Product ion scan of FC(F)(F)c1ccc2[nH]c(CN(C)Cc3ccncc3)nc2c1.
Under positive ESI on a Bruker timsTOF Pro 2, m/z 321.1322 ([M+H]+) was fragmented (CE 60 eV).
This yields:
107.0608/999
80.0499/259
122.0838/79
121.0763/72
94.0656/48
92.0502/30
